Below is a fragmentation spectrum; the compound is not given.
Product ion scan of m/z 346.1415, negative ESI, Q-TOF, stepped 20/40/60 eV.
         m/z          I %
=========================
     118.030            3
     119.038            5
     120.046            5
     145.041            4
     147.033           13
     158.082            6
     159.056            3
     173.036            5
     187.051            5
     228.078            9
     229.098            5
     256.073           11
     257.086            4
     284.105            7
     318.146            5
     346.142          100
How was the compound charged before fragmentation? [M-H]-
Candidate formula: C17H21N3O5
Can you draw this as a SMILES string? CNC(=O)C1(COC)CCCN1C(=O)c1ccc2c(c1)OCC(=O)N2
Assigned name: 2-(methoxymethyl)-N-methyl-1-(3-oxo-3,4-dihydro-2H-1,4-benzoxazine-7-carbonyl)pyrrolidine-2-carboxamide
